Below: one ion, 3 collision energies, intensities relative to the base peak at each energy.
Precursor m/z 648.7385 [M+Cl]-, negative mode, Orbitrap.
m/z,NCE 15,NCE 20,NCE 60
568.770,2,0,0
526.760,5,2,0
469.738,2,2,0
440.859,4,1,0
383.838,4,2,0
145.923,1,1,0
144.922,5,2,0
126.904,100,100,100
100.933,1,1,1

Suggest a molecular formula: C11H9I3N2O4. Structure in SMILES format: CNC(=O)c1c(I)c(NC(C)=O)c(I)c(C(=O)O)c1I. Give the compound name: iotalamic acid.
